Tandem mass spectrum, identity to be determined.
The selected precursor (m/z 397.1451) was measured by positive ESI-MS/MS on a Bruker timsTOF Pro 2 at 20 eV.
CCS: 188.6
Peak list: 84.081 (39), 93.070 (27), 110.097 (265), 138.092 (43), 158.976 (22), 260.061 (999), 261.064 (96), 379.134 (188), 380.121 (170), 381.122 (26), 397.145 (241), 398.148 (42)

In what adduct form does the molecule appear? [M+H]+
What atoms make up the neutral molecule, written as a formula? C20H26Cl2N2O2
Top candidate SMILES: NC1(C(=O)N2CCC(OCc3ccc(Cl)c(Cl)c3)CC2)CC2(CCC2)C1
Exam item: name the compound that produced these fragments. 2-{4-[(3,4-dichlorophenyl)methoxy]piperidine-1-carbonyl}spiro[3.3]heptan-2-amine
